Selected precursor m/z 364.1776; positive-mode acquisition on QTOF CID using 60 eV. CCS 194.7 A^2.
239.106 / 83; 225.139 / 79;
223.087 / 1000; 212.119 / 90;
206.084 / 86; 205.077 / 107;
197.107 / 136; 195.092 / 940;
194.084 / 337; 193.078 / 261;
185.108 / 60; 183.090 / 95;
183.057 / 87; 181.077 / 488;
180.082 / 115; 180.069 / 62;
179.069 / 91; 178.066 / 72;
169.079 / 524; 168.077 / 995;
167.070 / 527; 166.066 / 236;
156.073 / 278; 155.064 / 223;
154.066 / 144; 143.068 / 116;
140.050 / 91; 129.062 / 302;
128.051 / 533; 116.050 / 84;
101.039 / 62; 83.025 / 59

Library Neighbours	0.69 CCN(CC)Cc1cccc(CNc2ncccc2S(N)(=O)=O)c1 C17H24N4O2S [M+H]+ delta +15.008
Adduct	[M+H]+
Formula	C20H21N5O2
Smiles	Cc1noc(C2CCN(c3cc(C(=O)NC4CC4)c4ccccc4n3)C2)n1
